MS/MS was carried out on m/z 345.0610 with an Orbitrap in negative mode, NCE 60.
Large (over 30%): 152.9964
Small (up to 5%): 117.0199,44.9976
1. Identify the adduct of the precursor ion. [M+HCOO]-
2. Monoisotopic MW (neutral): 300.0625
3. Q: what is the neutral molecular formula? C11H13ClN4O4
4. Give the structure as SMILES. CC1(O)C(O)C(CO)OC1n1cnc2c(Cl)ncnc21
